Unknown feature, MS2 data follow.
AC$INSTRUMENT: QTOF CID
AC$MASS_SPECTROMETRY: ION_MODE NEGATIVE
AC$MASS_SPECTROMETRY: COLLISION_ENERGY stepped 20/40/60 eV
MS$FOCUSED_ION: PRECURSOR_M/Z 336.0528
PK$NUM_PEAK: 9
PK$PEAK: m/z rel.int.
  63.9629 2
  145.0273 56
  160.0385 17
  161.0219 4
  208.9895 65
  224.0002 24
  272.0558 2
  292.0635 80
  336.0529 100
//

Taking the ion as [M-H]-, the neutral mass is 336.0528 + 1.0073 = 337.0601 Da.
Taking C13H14F3NO4S from the 93 candidates at 10 ppm (+1.5 ppm error, RDBE 6).
Annotated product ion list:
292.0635 C12H13F3NO2S-, loss of carbon dioxide (CO2)
224.0002 C7H5F3NO2S-, loss of C6H8O2
208.9895 C7H4F3O2S-, loss of C6H9NO2
145.0273 C7H4F3-, loss of C6H9NO4S
Q: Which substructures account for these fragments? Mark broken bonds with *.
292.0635 *C1CCN(S(=O)(=O)c2cccc(C(F)(F)F)c2)CC1
224.0002 *N(*)S(=O)(=O)c1cccc(C(F)(F)F)c1
208.9895 *S(=O)(=O)c1cccc(C(F)(F)F)c1
145.0273 *c1cccc(C(F)(F)F)c1
Here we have 1-[3-(trifluoromethyl)benzenesulfonyl]piperidine-4-carboxylic acid, C13H14F3NO4S, whose SMILES is c1cc(C(F)(F)F)cc(S(=O)(=O)N2CCC(C(=O)O)CC2)c1.
